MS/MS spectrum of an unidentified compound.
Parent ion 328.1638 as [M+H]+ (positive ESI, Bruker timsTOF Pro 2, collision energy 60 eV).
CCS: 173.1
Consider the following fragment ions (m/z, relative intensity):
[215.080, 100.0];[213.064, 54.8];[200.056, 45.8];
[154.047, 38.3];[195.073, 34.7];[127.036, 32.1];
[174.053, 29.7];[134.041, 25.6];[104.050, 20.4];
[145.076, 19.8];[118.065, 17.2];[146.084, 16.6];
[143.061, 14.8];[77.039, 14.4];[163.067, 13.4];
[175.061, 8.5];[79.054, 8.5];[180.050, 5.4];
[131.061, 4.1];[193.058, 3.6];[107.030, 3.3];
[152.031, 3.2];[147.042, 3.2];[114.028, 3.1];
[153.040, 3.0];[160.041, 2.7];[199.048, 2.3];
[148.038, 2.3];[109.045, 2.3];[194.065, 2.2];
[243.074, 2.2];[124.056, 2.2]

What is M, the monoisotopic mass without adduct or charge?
327.1558
Identify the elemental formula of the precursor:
C16H21F3N3O+
For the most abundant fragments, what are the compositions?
215.080 C10H10F3N2+, 213.064 C10H8F3N2+, 200.056 C9H7F3N2+, 195.073 C10H9F2N2+, 174.053 C8H7F3N+, 154.047 C8H6F2N+, 145.076 C9H9N2+, 104.050 C7H6N+
Label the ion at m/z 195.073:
C10H9F2N2+
Loss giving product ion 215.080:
C6H11NO
Deduce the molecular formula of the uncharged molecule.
C16H20F3N3O
Rings/DBs:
7
Substructures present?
amide; pyrimidine; trifluoromethyl
Which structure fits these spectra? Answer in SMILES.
Cc1nc2c(c(C(F)(F)F)n1)CC(C(=O)N1CCC1(C)C)CC2
